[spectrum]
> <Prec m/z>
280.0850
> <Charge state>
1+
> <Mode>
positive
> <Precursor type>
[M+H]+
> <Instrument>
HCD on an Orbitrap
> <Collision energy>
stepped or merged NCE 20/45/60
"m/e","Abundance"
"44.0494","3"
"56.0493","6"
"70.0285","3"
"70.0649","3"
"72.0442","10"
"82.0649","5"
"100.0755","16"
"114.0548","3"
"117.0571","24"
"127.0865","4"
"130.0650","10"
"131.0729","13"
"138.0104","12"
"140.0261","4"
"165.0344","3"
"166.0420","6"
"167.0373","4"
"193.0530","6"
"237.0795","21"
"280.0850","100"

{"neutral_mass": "279.0775", "formula": "C13H14ClN3O2", "fragments": "237.0795 C12H14ClN2O+, 193.0530 C10H10ClN2+, 138.0104 C7H5ClN+, 117.0571 C8H7N+, 100.0755 C5H10NO+, 82.0649 C5H8N+, 72.0442 C3H6NO+, 56.0493 C3H6N+", "neutral_losses": "CHNO (isocyanic acid) to 237.0795", "diagnostic_ions": "100.0755 = methylene-morpholinium", "class": "Benzene and substituted derivatives / Halobenzenes", "name": "Imepitoin", "smiles": "O=C1N=C(N2CCOCC2)CN1c1ccc(Cl)cc1"}
